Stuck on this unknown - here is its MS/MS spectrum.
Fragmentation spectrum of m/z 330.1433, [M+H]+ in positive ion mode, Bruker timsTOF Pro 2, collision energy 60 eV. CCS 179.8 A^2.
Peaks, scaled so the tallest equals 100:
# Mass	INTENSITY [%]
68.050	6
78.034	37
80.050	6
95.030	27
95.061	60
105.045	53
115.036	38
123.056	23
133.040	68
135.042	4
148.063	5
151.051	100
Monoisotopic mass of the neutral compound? 329.1351
Precursor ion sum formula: C15H19F3N3O2+
What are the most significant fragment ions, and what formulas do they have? 151.051 C7H7N2O2+, 133.040 C7H5N2O+, 95.061 C5H7N2+
m/z 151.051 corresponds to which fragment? C7H7N2O2+
Proposed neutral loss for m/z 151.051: C8H12F3N
Candidate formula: C15H18F3N3O2
How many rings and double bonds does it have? 7
Substructure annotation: urea; pyridine; piperidine; pyrrolidine; trifluoromethyl
Please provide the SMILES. O(CC)c1ncc(C)cc1NC(=O)N1CC2C(C1)C2C(F)(F)F
